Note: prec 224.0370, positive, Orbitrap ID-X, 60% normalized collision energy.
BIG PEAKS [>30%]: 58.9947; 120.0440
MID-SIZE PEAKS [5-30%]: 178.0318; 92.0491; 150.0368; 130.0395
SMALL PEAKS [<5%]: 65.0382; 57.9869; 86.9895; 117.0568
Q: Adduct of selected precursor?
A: [M+H]+
Q: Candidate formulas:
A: C8H11F2NS2 (-1.7 ppm), C10H9NO3S (-2.6 ppm), C8H3F2N5O (-3.8 ppm); 6 CHNOPSFCl formulas within 5 ppm
Q: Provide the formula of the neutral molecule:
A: C10H9NO3S
Q: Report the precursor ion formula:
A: C10H10NO3S+
Q: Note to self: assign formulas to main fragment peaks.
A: 178.0318 C9H8NOS+; 150.0368 C8H8NS+; 120.0440 C7H6NO+; 92.0491 C6H6N+; 65.0382 C5H5+; 58.9947 C2H3S+; 57.9869 C2H2S+
Q: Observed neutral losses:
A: CH2O2 (formic acid (or H2O + CO)) to 178.0318
Q: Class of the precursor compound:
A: Organic acids and derivatives > Carboxylic acids and derivatives
Q: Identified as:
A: Dihydroaeruginoic acid
Q: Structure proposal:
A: O=C(O)C1CSC(c2ccccc2O)=N1
Q: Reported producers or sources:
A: Zymoseptoria tritici, Septoria tritici
